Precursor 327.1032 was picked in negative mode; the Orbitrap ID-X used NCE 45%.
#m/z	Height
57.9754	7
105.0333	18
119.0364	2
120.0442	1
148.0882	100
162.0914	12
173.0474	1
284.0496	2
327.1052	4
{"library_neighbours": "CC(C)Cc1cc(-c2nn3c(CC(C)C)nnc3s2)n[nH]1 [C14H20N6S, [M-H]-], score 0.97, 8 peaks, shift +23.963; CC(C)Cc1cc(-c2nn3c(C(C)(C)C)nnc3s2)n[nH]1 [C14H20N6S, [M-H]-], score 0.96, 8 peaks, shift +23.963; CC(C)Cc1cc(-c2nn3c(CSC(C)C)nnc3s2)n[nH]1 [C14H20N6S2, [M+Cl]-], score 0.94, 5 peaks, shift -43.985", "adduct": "[M-H]-", "candidate_formulas": "C15H16N6OS (-0.5 ppm), C9H15F3N6O4 (-0.6 ppm), C16H22Cl2N2O (-1.3 ppm), C14H20N2O5S (+3.6 ppm), C14H20F4O2S (-4.7 ppm); 35 CHNOPSFCl formulas within 5 ppm", "formula": "C15H16N6OS", "smiles": "[nH]1nc(-c2nn3c(-c4ccoc4C)nnc3s2)cc1CC(C)C"}
